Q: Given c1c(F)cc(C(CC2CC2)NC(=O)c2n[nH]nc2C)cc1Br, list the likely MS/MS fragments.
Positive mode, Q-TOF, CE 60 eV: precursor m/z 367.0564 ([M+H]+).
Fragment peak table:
107.029 99
108.037 574
127.055 226
135.049 142
146.053 300
147.061 999
148.057 110
149.065 83
161.077 48
186.956 750
201.967 92
Ion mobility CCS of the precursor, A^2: 179.8
